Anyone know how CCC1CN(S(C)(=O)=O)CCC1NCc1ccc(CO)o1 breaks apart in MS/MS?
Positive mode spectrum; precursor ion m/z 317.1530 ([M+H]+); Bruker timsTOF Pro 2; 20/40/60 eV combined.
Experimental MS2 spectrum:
83.0496  11% "C5H7O+"
111.0447  100% "C6H7O2+"
120.9878  22%
CCS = 238.4
